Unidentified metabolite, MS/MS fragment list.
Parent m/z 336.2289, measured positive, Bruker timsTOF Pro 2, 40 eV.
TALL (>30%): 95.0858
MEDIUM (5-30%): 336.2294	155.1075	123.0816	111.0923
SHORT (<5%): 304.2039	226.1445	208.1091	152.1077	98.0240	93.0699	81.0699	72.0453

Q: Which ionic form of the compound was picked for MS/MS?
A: [M+H]+
Q: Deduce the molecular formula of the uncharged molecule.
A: C18H29N3O3
Q: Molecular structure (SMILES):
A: c1cn(CCC(=O)NC2CCCCCC2C(=O)OC)c(C(C)C)n1
